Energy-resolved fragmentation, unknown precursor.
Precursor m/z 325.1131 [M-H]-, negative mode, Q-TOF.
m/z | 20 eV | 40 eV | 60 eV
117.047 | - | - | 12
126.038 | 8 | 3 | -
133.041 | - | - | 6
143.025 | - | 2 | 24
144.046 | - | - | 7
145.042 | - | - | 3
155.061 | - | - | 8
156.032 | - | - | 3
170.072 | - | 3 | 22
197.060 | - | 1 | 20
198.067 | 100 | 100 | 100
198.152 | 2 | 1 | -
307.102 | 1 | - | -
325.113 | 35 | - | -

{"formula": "C17H18N4OS", "smiles": "CCCc1ncc(C(=O)Nc2ccccc2-c2nc(C)c[nH]2)s1"}
